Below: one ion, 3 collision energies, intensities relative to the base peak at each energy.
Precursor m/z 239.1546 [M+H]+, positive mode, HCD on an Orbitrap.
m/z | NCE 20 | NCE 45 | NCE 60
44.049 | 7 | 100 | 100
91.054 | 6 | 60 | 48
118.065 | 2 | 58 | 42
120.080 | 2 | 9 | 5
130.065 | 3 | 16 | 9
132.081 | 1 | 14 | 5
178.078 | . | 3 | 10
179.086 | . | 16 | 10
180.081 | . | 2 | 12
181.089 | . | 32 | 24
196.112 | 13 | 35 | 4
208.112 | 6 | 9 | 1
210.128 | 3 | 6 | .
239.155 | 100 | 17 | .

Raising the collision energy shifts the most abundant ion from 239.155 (C16H19N2+) to 44.049 (C2H6N+).
1. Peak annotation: 196.112 C14H14N+, 181.089 C13H11N+, 180.081 C13H10N+, 179.086 C14H11+, 178.078 C14H10+, 132.081 C9H10N+, 130.065 C9H8N+, 118.065 C8H8N+
2. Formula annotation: C16H18N2
3. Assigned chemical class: Tetrahydroisoquinolines / 4-phenyltetrahydroisoquinolines
4. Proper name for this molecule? Nomifensine
5. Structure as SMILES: CN1Cc2c(N)cccc2C(c2ccccc2)C1
